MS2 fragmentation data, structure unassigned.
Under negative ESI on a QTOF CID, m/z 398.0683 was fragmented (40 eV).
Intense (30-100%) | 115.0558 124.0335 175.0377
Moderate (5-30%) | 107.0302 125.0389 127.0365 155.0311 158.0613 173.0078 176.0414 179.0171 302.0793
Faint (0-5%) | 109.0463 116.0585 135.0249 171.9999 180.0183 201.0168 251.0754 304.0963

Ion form [M-H]-; neutral M computed as 398.0683 + 1.0073 = 399.0756.
Of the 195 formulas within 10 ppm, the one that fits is C18H16F3NO4S (+0.9 ppm, RDBE 10).
Fragment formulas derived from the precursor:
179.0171 C9H7O2S-, loss of C9H8F3NO2
175.0377 C8H6F3O-, loss of C10H9NO3S
158.0613 C10H8NO-, loss of C8H7F3O3S
127.0365 C7H5F2-, loss of C11H10FNO4S
124.0335 C7H5FO-, loss of C11H10F2NO3S
115.0558 C9H7-, loss of C9H8F3NO4S
107.0302 C7H4F-, loss of C11H11F2NO4S
Structural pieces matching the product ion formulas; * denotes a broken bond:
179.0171 *C1CS(=O)(=O)Cc2ccccc21
175.0377 *Cc1ccc(OC(F)F)c(F)c1
124.0335 *Cc1ccc(O*)c(F)c1
107.0302 *Cc1ccc(*)c(F)c1
ID: O=C(Cc1ccc(OC(F)F)c(F)c1)NC1CS(=O)(=O)Cc2ccccc21  FORMULA: C18H16F3NO4S
